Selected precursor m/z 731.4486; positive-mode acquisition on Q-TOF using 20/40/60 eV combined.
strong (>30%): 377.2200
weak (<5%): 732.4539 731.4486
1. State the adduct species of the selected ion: [2M+Na]+
2. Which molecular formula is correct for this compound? C22H30N2O2
3. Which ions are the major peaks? 377.2200 C22H30N2NaO2+
4. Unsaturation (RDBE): 9
